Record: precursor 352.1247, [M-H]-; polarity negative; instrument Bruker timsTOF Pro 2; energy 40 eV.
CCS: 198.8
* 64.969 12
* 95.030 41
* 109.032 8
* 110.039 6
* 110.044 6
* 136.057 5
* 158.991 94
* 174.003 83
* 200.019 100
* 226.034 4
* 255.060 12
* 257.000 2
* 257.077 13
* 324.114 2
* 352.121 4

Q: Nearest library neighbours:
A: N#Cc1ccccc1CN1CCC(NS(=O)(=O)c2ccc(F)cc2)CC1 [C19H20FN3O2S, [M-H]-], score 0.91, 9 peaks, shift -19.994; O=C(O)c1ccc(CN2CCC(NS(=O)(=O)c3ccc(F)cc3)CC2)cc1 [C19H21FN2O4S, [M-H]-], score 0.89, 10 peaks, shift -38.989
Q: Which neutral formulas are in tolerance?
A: C15H20FN5O2S (-0.6 ppm), C14H27NO5S2 (-3.1 ppm), C12H19ClF3N7 (-6.5 ppm); 67 CHNOPSFCl formulas within 10 ppm
Q: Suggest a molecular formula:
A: C15H20FN5O2S
Q: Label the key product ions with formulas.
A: 200.019 C8H7FNO2S-, 174.003 C6H5FNO2S-, 95.030 C6H4F-
Q: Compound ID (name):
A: 4-fluoro-N-{1-[(1-methyl-1H-1,2,3-triazol-4-yl)methyl]piperidin-4-yl}benzene-1-sulfonamide
Q: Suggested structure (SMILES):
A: c1(S(=O)(=O)NC2CCN(Cc3cn(C)nn3)CC2)ccc(F)cc1
